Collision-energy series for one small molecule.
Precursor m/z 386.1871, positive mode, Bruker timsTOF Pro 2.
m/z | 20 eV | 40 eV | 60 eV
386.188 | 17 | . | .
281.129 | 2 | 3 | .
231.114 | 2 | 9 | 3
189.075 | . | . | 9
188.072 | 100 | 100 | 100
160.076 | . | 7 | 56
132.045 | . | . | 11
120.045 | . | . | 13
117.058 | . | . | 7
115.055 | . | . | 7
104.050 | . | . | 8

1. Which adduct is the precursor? [M+H]+
2. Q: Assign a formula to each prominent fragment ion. 188.072 C11H10NO2+; 160.076 C10H10NO+; 132.045 C8H6NO+; 120.045 C7H6NO+
3. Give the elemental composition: C24H23N3O2
4. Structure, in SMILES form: O=C1CCCN1c1ccc(C(=O)N2CCn3cccc3C2c2ccccc2)cc1
